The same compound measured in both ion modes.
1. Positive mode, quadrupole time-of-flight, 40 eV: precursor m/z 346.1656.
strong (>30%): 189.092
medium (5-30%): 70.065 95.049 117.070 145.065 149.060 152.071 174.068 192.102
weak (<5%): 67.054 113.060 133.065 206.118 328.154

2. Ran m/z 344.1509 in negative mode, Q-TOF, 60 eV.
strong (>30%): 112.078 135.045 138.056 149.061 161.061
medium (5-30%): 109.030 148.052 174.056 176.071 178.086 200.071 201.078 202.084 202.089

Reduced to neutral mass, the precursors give 345.1583 from 346.1656 as [M+H]+, 345.1582 from 344.1509 as [M-H]-.
Formula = C19H23NO5
Fragments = from the [M-H]- precursor, 161.061 C10H9O2-; 149.061 C9H9O2-; 138.056 C7H8NO2-; 135.045 C8H7O2-; 112.078 C6H10NO-
Smiles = C1C(C(=O)O)CCC1C(=O)N1CCCC1c1cccc2c1OCCO2
Name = rac-(1R,3S)-3-[2-(2,3-dihydro-1,4-benzodioxin-5-yl)pyrrolidine-1-carbonyl]cyclopentane-1-carboxylic acid
